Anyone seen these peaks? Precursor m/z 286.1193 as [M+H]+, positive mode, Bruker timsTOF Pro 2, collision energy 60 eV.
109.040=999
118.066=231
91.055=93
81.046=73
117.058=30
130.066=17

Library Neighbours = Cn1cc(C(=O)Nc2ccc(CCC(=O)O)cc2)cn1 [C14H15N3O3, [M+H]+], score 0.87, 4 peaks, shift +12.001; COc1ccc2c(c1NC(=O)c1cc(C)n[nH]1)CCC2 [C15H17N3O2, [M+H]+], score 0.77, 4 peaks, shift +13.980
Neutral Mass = 285.1113
Formula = C15H15N3O3
Diagnostic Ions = 91.055 = benzyl/tropylium
Name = 2-[1-(4-methyl-1H-pyrazole-3-carbonyl)-2,3-dihydro-1H-indol-3-yl]acetic acid
Smiles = Cc1c[nH]nc1C(=O)N1CC(CC(=O)O)c2ccccc21
